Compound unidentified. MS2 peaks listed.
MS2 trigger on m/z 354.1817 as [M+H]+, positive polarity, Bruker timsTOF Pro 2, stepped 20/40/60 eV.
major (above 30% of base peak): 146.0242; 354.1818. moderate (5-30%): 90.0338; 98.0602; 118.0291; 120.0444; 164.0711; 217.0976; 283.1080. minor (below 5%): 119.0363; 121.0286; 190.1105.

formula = C20H23N3O3
smiles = O=C(Nc1ccc(C(=O)N2CCCC2)cc1)c1noc2c1CCCCC2
